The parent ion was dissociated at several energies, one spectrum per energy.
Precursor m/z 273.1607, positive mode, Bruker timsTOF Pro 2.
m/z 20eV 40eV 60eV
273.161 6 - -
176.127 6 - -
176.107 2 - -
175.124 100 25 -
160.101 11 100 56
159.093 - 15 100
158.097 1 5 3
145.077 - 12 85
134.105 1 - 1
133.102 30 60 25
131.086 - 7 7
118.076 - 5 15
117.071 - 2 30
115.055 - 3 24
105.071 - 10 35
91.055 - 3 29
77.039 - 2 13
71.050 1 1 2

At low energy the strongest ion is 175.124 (C11H15N2+), but at high energy 159.093 (C10H11N2+) outgrows it.
adduct	[M+H]+
formula	C16H20N2O2
smiles	C1(c2nc(Cc3c(C)cc(C)cc3C)no2)CCCO1
name	5-[(2S)-oxolan-2-yl]-3-[(2,4,6-trimethylphenyl)methyl]-1,2,4-oxadiazole
